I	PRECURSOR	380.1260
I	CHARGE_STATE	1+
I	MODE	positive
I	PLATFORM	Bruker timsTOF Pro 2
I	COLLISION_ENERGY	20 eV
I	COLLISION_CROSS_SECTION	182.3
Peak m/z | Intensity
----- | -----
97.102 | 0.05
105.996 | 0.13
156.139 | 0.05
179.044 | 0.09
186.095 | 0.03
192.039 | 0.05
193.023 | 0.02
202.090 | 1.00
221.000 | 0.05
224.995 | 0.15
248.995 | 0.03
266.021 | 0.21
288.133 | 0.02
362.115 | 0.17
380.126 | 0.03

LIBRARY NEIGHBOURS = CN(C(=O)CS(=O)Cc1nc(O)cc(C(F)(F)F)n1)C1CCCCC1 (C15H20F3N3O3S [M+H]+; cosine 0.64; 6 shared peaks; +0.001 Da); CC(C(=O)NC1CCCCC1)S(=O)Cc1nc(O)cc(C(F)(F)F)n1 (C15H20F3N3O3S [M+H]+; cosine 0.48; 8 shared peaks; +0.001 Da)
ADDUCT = [M+H]+
NEUTRAL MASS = 379.1177
FORMULA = C15H20F3N3O3S
FRAGMENTS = 362.115 C15H19F3N3O2S+, 266.021 C8H7F3N3O2S+, 202.090 C9H16NO2S+
GROUPS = amide, pyrimidine, trifluoromethyl
SMILES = CC1CCC(NC(=O)CS(=O)Cc2nc(O)cc(C(F)(F)F)n2)CC1
NAME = 2-{[4-hydroxy-6-(trifluoromethyl)pyrimidin-2-yl]methanesulfinyl}-N-(4-methylcyclohexyl)acetamide
